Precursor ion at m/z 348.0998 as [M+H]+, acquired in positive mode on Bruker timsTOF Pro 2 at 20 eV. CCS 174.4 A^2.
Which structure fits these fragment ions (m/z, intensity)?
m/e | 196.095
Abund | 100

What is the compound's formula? C14H16F3N3O2S
Give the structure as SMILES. CC(c1nc(-c2cccs2)no1)N1CCCC(O)(C(F)(F)F)C1
